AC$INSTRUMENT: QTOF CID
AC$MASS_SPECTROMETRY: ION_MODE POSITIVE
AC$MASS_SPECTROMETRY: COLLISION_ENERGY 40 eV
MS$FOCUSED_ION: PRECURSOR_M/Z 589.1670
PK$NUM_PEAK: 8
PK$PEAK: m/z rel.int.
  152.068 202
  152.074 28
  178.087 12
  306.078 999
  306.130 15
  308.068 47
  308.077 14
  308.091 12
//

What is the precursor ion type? [2M+Na]+. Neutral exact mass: 283.0878. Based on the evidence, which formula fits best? C13H17NO4S. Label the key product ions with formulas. 152.068 C6H11NNaO2+. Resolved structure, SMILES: O=C(O)CC(NC(=O)C1CCCCO1)c1cccs1. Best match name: 3-[(oxan-2-yl)formamido]-3-(thiophen-2-yl)propanoic acid.
